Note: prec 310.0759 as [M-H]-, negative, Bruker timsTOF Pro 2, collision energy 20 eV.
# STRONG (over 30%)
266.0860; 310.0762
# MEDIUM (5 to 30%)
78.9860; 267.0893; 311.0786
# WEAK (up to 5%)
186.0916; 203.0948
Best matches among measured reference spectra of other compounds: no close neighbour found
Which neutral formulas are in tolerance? C14H17NO5S (+1.4 ppm), C15H13N5OS (-2.9 ppm), C8H18N5O4PS (+4.7 ppm), C20H10FN3 (-8.7 ppm), C14H18ClN3OS (-8.8 ppm); 54 CHNOPSFCl formulas within 10 ppm
Composition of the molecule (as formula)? C14H17NO5S
Candidate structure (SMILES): CCC1(C(=O)Nc2cc(C(=O)O)cc(S(C)(=O)=O)c2)CC1
